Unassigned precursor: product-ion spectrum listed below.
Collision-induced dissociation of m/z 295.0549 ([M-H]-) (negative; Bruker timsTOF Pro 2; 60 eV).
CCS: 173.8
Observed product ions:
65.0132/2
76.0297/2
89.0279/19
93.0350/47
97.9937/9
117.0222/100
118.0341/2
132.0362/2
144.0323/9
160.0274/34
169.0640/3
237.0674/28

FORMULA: C16H12N2O2S
SMILES: O=C(Nc1nccs1)c1ccc(Oc2ccccc2)cc1
NAME: 4-phenoxy-N-(1,3-thiazol-2-yl)benzamide
